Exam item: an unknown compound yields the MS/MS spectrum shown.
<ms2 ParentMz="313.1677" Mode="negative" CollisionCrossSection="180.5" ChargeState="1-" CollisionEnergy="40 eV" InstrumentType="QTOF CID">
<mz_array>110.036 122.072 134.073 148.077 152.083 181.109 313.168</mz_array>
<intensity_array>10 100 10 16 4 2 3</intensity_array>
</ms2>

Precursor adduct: [M-H]-
What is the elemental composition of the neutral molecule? C17H22N4O2
2D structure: Cc1ccc(C(=O)NCC2CCOC2c2nnc(C)[nH]2)c(C)c1
